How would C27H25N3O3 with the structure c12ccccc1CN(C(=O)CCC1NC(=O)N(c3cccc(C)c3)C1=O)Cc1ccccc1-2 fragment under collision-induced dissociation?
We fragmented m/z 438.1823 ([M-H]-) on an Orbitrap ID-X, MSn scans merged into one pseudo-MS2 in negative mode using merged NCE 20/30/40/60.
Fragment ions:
Dominant, 30-100%: 41.998 [CNO-]; 106.066 [C7H8N-]; 161.072 [C9H9N2O-]; 189.067 [C10H9N2O2-]; 201.067 [C11H9N2O2-]. Intermediate, 5-30%: 40.019 [C2H2N-]; 132.045 [C8H6NO-]; 134.061 [C8H8NO-]; 243.077 [C13H11N2O3-]; 438.182 [C27H24N3O3-]. Minor, 0-5%: 68.014 [C3H2NO-].
